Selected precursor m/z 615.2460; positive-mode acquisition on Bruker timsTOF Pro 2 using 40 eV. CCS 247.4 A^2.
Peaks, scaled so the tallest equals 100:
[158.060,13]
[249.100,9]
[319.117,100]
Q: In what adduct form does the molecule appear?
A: [2M+Na]+
Q: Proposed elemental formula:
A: C16H16N4O2
Q: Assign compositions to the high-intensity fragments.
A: 319.117 C16H16N4NaO2+, 249.100 C14H14N2NaO+, 158.060 C10H8NO+
Q: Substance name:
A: N-[cyclopropyl(1,2,4-oxadiazol-3-yl)methyl]-1-methyl-1H-indole-4-carboxamide
Q: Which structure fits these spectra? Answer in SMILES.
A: Cn1ccc2c(C(=O)NC(c3ncon3)C3CC3)cccc21
